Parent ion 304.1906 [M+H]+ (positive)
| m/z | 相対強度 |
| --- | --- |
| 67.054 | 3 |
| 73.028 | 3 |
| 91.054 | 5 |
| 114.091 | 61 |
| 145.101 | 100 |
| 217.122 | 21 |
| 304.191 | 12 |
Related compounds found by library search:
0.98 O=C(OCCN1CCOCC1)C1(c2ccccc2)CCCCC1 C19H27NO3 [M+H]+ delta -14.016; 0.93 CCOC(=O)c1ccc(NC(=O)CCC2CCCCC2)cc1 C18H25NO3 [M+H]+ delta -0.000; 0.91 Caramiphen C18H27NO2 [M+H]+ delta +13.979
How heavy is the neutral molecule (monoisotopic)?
303.1834
Formula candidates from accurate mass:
C18H25NO3 (-0.4 ppm), C13H26ClN5O (+2.4 ppm), C11H25N7OS (-2.7 ppm); 9 CHNOPSFCl formulas within 5 ppm
Chemical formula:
C18H25NO3
Any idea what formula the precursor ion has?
C18H26NO3+
Deduced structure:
O=C(OCCN1CCOCC1)C1(c2ccccc2)CCCC1
Putative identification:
2-(4-morpholinyl)ethyl 1-phenylcyclopentanecarboxylate
Instrument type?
Orbitrap ID-X
CE:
30% (normalized)
